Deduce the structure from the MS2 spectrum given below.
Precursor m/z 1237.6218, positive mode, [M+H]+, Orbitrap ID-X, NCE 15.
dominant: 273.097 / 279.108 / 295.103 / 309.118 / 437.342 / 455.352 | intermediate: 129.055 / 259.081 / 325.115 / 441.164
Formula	C59H96O27
Class	Prenol lipids / Terpene glycosides
Groups	ester; alcohol; glycoside
Name	leiyemudanoside B
Smiles	CC1OC(OC2C(CO)OC(OCC3OC(OC(=O)C45CCC(C)(C)CC4C4=CCC6C7(C)CCC(OC8OCC(O)C(OC9OC(CO)C(O)C(O)C9O)C8O)C(C)(CO)C7CCC6(C)C4(C)CC5)C(O)C(O)C3O)C(O)C2O)C(O)C(O)C1O
Reported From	Akebia trifoliata, Akebia quinata
